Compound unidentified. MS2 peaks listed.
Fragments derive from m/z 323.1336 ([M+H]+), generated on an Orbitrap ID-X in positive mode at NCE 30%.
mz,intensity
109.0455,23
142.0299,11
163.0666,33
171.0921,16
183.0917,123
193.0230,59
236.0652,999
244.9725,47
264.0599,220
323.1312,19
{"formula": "C15H19FN4OS", "smiles": "CC(C)NC(=O)CN(C)c1nnc(Cc2ccc(F)cc2)s1"}
